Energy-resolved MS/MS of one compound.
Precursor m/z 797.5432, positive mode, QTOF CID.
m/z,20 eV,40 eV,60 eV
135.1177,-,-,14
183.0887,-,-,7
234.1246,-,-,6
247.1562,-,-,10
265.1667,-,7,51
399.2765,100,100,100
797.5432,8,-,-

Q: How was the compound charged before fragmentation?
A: [2M+H]+
Q: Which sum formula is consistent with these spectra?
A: C23H34N4O2
Q: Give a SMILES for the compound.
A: C12CC3CC(C1)C(N(C)C(=O)c1cnn(CC(=O)NC4CCCCC4)c1)C(C3)C2
